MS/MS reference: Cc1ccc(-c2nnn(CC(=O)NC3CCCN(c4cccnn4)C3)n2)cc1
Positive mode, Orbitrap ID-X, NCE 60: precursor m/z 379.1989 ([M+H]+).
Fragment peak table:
HIGH, above 30% of base peak	108.056 [C5H6N3+]	134.071 [C7H8N3+]	162.103 [C9H12N3+]
MID, 5-30%	67.054 [C5H7+]	81.045 [C4H5N2+]	96.056 [C4H6N3+]	119.049	120.056 [C6H6N3+]	189.114 [C10H13N4+]	205.109 [C10H13N4O+]
LOW, below 5%	94.065 [C6H8N+]	107.060 [C6H7N2+]
